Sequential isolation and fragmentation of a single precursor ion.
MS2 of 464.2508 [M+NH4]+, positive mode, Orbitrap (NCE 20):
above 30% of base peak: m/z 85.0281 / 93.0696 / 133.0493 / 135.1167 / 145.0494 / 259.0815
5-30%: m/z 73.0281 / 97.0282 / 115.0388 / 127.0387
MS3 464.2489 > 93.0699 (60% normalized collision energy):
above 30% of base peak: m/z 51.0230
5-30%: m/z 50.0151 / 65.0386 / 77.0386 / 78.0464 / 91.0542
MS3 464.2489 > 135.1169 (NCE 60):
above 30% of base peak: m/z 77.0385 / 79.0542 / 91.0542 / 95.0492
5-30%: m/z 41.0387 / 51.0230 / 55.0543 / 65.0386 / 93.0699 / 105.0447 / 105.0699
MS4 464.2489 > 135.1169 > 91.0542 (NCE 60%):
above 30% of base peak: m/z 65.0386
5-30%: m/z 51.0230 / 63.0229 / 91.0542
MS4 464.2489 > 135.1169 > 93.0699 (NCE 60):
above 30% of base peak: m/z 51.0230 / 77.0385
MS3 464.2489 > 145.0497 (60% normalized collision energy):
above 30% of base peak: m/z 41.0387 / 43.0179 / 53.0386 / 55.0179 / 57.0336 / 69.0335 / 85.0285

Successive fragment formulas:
C21H38NO10+ -(C14H29NO10)-> C7H9+
C21H38NO10+ -(C11H23NO10)-> C10H15+ -(C3H8)-> C7H7+
C21H38NO10+ -(C11H23NO10)-> C10H15+ -(C3H6)-> C7H9+
C21H38NO10+ -(C15H29NO6)-> C6H9O4+
Formula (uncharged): C21H34O10
Assigned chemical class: Lipids and lipid-like molecules > Prenol lipids > Terpene glycosides
Report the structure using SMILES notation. CC1(C)C2CC=C(COC3OC(COC4OCC(O)C(O)C4O)C(O)C(O)C3O)C1C2
Common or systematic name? [(1S,5R)-6,6-Dimethylbicyclo[3.1.1]hept-2-en-2-yl]methyl 6-O-alpha-L-arabinopyranosyl-beta-D-glucopyranoside
